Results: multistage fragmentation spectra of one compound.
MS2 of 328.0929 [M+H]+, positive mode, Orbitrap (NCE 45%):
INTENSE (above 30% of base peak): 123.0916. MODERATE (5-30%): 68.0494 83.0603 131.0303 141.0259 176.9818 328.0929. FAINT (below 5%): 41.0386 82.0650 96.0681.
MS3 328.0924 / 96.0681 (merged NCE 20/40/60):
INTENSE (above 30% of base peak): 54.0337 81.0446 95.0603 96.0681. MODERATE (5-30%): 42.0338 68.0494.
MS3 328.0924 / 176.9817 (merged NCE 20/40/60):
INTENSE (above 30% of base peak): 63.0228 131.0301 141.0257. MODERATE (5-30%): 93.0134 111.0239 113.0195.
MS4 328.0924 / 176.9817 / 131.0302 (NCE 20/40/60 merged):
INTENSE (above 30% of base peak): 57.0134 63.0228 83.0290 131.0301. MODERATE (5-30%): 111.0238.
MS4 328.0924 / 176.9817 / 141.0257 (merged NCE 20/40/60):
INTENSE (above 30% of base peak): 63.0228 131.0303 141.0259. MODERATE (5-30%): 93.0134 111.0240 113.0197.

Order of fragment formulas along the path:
C14H16F2N3O2S+, minus C9H8F2NO2S gives C5H8N2+
C14H16F2N3O2S+, minus C8H13N3 gives C6H3F2O2S+
- Best-fit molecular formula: C14H15F2N3O2S
- Name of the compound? 1-{[1-(3,5-difluorobenzenesulfonyl)azetidin-3-yl]methyl}-2-methyl-1H-imidazole
- Propose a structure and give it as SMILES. Cc1nccn1CC1CN(S(=O)(=O)c2cc(F)cc(F)c2)C1
